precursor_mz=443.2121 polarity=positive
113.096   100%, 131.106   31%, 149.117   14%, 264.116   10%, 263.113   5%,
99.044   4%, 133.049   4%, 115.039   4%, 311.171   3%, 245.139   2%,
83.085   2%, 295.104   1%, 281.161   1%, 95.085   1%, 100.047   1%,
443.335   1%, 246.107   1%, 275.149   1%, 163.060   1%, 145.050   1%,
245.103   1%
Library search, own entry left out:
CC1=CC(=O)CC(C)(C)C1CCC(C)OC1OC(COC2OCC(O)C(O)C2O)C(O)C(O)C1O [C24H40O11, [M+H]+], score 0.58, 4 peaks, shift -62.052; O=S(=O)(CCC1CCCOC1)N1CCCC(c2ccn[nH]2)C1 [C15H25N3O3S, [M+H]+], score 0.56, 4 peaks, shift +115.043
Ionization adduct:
[M+H]+
Neutral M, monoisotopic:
442.2050
Candidate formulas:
C18H34O12 (-0.5 ppm), C14H32FN8O3PS (+1.9 ppm), C20H34ClF3N2OS (+3.6 ppm); 74 CHNOPSFCl formulas within 5 ppm
Which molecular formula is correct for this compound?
C18H34O12
How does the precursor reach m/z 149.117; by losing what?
C11H18O9
Candidate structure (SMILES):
CC(C)C(O)(CO)CCOC1OC(COC2OCC(O)(CO)C2O)C(O)C(O)C1O
MS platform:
Orbitrap ID-X
CE:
NCE 15%
